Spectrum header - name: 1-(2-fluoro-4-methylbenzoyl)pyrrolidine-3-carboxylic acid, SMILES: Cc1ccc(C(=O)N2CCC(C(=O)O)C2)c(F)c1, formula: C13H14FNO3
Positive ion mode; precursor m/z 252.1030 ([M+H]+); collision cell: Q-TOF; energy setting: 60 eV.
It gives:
83.030:69 89.040:7 109.046:100[C7H6F+] 137.041:32[C8H6FO+]
